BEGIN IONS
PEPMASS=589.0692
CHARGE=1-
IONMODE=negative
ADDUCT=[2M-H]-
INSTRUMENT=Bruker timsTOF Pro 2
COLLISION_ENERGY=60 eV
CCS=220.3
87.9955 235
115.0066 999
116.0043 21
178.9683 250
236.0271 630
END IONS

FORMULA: C9H14ClN3O4S
FRAGMENTS: 178.9683 C4H4ClN2O2S-, 115.0066 C4H4ClN2-
SMILES: n1(C)ncc(Cl)c1S(=O)(=O)N(CC(=O)O)C(C)C
NAME: 2-[N-(propan-2-yl)-4-chloro-1-methyl-1H-pyrazole-5-sulfonamido]acetic acid
